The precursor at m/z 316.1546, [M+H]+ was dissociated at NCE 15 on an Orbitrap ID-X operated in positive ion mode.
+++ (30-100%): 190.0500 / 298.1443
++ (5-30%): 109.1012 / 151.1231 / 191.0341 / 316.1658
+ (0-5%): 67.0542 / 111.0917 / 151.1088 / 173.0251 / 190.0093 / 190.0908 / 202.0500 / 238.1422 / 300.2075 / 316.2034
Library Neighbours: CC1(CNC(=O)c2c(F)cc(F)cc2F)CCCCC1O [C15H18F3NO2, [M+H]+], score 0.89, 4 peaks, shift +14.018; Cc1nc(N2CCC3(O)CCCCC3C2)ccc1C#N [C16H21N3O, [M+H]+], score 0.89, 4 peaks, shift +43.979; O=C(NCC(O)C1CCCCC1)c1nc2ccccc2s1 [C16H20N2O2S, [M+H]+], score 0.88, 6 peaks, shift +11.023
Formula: C18H21NO4
Fragments: 298.1443 C18H20NO3+, 190.0500 C10H8NO3+, 109.1012 C8H13+
Neutral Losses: H2O (water) to 298.1443
Smiles: O=C(NCC1(O)CCCCCC1)c1cc2ccccc2oc1=O
